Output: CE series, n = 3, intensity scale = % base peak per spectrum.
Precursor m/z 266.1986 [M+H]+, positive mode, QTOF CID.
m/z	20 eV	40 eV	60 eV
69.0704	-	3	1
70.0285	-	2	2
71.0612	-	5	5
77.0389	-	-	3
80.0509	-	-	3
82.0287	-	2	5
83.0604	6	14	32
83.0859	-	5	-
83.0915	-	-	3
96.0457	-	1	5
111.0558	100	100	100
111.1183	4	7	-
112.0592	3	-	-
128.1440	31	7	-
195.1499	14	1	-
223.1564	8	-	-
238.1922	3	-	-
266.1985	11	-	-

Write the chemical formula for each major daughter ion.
128.1440 C8H18N+
Neutral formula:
C13H23N5O
Top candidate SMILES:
NCCn1cc(C(=O)NCCC2CCCCC2)nn1
